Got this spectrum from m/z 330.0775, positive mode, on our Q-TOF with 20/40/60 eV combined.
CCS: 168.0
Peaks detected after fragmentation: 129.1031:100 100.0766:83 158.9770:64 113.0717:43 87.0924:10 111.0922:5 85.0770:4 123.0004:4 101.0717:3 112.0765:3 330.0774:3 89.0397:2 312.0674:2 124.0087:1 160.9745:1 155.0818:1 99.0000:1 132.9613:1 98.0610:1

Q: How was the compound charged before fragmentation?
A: [M+H]+
Q: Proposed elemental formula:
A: C14H17Cl2N3O2
Q: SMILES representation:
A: Clc1ccc(CNC(=O)N2CCC(=O)N(C)CC2)cc1Cl
